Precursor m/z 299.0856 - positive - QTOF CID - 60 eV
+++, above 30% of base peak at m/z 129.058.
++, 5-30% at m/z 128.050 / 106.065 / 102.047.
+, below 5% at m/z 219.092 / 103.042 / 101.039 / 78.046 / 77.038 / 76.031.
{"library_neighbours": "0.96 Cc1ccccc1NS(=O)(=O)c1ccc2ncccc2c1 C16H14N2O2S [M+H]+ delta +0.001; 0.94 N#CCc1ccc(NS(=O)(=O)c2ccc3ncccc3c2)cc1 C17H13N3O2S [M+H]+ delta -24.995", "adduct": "[M+H]+", "formula": "C16H14N2O2S", "fragments": "129.058 C9H7N+, 128.050 C9H6N+, 106.065 C7H8N+, 78.046 C6H6+", "smiles": "Cc1ccccc1NS(=O)(=O)c1cccc2ncccc12"}
